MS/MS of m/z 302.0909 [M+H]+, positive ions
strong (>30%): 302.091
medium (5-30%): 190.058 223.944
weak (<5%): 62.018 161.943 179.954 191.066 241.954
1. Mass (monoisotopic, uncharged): 301.0838
2. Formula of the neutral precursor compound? C13H11F4N3O
3. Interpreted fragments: 190.058 C7H7F3N3+
4. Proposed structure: Fc1ccc(OCCNc2cc(C(F)(F)F)ncn2)cc1
5. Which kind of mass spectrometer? Orbitrap ID-X
6. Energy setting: NCE 20
